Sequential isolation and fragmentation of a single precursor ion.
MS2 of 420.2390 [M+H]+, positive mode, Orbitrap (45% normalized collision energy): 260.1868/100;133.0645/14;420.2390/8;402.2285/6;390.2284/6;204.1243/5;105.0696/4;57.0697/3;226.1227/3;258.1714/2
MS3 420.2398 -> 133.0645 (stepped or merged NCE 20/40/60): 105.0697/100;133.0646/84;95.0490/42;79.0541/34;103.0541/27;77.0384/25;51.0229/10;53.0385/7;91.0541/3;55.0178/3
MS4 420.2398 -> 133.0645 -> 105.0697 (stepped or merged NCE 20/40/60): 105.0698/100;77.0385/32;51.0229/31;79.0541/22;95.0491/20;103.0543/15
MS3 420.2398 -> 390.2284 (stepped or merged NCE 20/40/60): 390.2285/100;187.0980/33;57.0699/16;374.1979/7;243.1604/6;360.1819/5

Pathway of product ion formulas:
C24H30N5O2+ -(C15H21N5O)-> C9H9O+ -(CO)-> C8H9+
C24H30N5O2+ -(CH2O)-> C23H28N5O+
1. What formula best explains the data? C24H29N5O2
2. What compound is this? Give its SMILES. CC(C)(C)c1ccc2nnc(C3CCN(C(=O)C4COc5ccccc5C4)CC3)n2n1
3. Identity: 4-{6-tert-butyl-[1,2,4]triazolo[4,3-b]pyridazin-3-yl}-1-(3,4-dihydro-2H-1-benzopyran-3-carbonyl)piperidine
